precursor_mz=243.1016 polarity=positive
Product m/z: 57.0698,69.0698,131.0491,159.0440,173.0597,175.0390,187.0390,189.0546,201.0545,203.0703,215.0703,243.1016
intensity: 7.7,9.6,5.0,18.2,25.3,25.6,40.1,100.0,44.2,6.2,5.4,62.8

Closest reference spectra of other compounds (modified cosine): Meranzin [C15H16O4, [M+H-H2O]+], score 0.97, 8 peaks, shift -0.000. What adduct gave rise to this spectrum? [M+H-H2O]+. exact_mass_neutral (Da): 260.1049. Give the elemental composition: C15H16O4. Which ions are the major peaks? 201.0545 C12H9O3+; 189.0546 C11H9O3+; 187.0390 C11H7O3+. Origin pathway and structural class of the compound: Shikimates and Phenylpropanoids > Coumarins. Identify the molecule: Micromarin F. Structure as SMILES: COc1ccc2ccc(=O)oc2c1CC=C(C)CO. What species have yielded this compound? Micromelum minutum. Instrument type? Orbitrap ID-X. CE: NCE 20.
